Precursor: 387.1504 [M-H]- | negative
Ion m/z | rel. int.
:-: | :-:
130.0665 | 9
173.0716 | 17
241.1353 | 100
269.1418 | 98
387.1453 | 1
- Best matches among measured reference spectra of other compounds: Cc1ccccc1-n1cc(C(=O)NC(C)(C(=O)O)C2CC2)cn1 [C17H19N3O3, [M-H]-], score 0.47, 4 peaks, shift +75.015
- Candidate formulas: C19H24N4O3S (+2.0 ppm), C17H26F2N4S2 (+2.5 ppm), C12H27ClFN6O3P (+5.7 ppm), C16H34Cl2N2S2 (+9.4 ppm); 112 CHNOPSFCl formulas within 10 ppm
- What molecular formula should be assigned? C19H24N4O3S
- Main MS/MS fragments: 269.1418 C15H17N4O-
- Rings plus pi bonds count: 10
- Structure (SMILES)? c1ccc(-c2cn(CC(=O)N(C3CCCC3)C3CCS(=O)(=O)C3)nn2)cc1
- Which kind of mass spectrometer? Bruker timsTOF Pro 2
- Collision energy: 20 eV
- CCS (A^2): 200.5
